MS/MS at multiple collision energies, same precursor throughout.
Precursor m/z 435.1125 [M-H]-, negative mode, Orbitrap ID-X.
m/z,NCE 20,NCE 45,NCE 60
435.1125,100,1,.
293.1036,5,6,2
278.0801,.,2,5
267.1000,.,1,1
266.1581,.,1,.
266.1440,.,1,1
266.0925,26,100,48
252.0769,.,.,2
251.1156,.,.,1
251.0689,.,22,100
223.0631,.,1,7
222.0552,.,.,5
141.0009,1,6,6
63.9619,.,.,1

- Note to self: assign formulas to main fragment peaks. 266.0925 C15H12N3O2-
- What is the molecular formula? C22H20N4O4S
- Identify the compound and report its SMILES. COc1ccc(-c2cc3nc4c(c(=O)n3[nH]2)CN(S(=O)(=O)c2ccccc2)CC4)cc1
